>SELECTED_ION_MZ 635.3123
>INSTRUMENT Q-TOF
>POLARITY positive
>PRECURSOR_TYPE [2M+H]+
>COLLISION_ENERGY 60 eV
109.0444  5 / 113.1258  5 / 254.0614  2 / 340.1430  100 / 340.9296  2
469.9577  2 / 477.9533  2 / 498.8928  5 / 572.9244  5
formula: C17H20FN3O2
diagnostic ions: 109.0444 = fluorobenzyl
smiles: COC1CCCCC1NC(=O)c1ccn(-c2cccc(F)c2)n1
